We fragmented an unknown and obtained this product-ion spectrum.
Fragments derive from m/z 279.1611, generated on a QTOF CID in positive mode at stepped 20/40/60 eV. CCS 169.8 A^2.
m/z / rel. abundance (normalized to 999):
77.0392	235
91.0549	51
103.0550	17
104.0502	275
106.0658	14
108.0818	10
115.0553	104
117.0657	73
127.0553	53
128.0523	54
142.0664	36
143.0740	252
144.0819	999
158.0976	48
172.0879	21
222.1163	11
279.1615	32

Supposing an [M+H]+ ion, M works out to 279.1611 - 1.0073 = 278.1538 Da.
A 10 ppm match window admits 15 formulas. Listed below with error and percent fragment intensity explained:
C14H19FN4O -1.7 ppm, 94%
C17H18N4 +2.4 ppm, 94%
C7H16F2N10 +3.9 ppm, 82%
C16H23ClN2 -4.1 ppm, 89%
C14H22N4S -9.7 ppm, 94%
Rather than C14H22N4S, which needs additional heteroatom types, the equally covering C17H18N4 is selected (+2.4 ppm, RDBE 11).
The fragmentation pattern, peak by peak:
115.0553 C9H7+, loss of C8H12N4
104.0502 C7H6N+, loss of C10H13N3
91.0549 C7H7+, loss of C10H12N4
77.0392 C6H5+, loss of C11H14N4; phenyl
Parts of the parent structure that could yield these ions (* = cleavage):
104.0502 *Nc1cccc(C)c1
91.0549 *c1cccc(C)c1
77.0392 *c1ccccc1
Confirmed: n1(-c2ccccc2)cc(C(C)Nc2cccc(C)c2)nn1 (C17H18N4).
Isomers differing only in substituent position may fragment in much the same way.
